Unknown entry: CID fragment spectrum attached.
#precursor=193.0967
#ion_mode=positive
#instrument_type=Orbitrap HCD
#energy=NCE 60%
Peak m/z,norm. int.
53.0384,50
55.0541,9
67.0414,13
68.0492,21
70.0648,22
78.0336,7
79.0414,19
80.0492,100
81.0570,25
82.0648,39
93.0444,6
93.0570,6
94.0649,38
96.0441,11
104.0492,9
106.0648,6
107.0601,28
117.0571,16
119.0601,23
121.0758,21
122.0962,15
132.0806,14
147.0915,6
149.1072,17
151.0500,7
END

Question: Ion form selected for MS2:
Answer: [M+H]+
Question: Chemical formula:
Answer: C10H12N2O2
Question: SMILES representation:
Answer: O=C(O)c1ccncc1N1CCCC1
